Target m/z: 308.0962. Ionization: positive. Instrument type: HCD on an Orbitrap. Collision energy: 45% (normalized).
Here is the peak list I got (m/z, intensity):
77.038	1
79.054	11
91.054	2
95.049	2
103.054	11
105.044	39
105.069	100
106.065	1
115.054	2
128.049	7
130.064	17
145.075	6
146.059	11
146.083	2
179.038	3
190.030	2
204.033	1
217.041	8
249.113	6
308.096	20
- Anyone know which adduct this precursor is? [M+H]+
- Composition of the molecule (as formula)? C16H13N5S
- Connectivity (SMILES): c1ccc(CCc2nn3c(-c4ccccn4)nnc3s2)cc1
